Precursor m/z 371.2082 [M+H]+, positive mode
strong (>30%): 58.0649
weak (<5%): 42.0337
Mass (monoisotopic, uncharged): 370.2005
Identify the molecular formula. C20H26N4O3
What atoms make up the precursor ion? C20H27N4O3+
Assign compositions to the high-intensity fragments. 58.0649 C3H8N+
Hallmark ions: 58.0649 = dimethyliminium
What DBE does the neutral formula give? 10
Inferred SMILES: CC(C)c1cc(C(=O)Nc2ccc(NC(=O)CCN(C)C)cc2)cc(=O)[nH]1
MS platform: Orbitrap ID-X
Collision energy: 60% (normalized)
